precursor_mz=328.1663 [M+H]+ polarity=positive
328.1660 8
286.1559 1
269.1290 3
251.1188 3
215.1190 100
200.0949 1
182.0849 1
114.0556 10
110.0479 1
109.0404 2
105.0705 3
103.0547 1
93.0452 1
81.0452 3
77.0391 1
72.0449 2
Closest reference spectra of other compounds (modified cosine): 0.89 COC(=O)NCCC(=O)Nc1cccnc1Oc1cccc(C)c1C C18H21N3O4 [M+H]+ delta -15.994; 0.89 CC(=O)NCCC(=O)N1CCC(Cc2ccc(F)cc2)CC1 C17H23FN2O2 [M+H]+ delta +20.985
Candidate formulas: C12H27Cl2N5O (-0.7 ppm), C18H21N3O3 (+2.2 ppm), C11H26FN5OS2 (+8.4 ppm); 36 CHNOPSFCl formulas within 10 ppm
Empirical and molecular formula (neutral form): C18H21N3O3
Note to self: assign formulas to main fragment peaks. 215.1190 C13H15N2O+, 114.0556 C5H8NO2+, 81.0452 C4H5N2+
Resolved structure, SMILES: CC(=O)NCCC(=O)Nc1cccnc1Oc1cccc(C)c1C
Which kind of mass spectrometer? Bruker timsTOF Pro 2
CE: stepped 20/40/60 eV
CCS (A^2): 178.1
